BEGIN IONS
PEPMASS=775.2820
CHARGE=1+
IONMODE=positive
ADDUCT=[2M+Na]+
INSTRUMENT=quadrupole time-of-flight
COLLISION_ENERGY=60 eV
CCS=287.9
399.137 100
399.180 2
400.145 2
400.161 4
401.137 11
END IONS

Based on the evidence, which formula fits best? C19H24N2O4S.
